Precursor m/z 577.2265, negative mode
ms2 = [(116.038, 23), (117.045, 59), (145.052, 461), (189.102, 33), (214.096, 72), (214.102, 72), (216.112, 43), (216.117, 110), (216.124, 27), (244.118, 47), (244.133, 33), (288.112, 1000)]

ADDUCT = [2M-H]-
FORMULA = C13H15N5O3
SMILES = c1cc(C(=O)N(CCC)CC(=O)O)ccc1-n1cnnn1
INSTRUMENT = Bruker timsTOF Pro 2
COLLISION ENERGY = 20/40/60 eV combined
CCS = 230.6
